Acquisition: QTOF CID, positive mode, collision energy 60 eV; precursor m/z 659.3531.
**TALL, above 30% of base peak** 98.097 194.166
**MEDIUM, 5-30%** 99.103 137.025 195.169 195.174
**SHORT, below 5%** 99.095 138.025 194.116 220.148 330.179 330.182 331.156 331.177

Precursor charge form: [2M+H]+. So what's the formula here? C18H23N3O3. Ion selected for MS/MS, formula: C36H47N6O6+. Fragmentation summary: 194.166 C11H20N3+; 137.025 C7H5O3+; 98.097 C6H12N+. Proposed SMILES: Cc1cc(C)n(CC2CCN(C(=O)c3c(O)cccc3O)CC2)n1. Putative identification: 2-{4-[(3,5-dimethyl-1H-pyrazol-1-yl)methyl]piperidine-1-carbonyl}benzene-1,3-diol.
